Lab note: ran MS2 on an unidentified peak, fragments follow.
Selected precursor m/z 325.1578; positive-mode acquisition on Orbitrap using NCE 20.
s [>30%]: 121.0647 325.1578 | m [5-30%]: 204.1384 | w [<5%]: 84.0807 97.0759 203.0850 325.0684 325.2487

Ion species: [M+H]+. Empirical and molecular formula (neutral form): C16H24N2O3S. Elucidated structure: COc1cccc(CN2CCCC(NS(=O)(=O)C3CC3)C2)c1.
